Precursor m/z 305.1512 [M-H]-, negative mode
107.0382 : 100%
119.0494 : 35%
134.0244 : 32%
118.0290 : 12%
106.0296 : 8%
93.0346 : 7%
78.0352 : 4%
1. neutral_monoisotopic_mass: 306.1580
2. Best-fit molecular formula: C16H22N2O4
3. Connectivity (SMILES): CN1CCCCC1CCC(=O)Nc1ccc(O)c(C(=O)O)c1
4. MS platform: Bruker timsTOF Pro 2
5. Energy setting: 60 eV
6. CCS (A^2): 175.0
